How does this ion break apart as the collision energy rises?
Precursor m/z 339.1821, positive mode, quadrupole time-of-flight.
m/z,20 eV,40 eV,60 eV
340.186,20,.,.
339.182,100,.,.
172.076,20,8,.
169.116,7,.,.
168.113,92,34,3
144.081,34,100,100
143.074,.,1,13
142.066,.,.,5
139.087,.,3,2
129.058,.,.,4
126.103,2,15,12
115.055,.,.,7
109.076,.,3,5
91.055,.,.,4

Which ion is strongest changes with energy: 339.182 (C19H23N4O2+) at the low end, 144.081 (C10H10N+) at the high end.
Anyone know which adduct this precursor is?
[M+H]+
Major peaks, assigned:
172.076 C11H10NO+, 168.113 C8H14N3O+, 144.081 C10H10N+, 143.074 C10H9N+, 126.103 C6H12N3+
Identify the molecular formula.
C19H22N4O2
Any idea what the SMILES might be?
Cc1nc(C2CCCN(C(=O)Cc3c[nH]c4cccc(C)c34)C2)no1
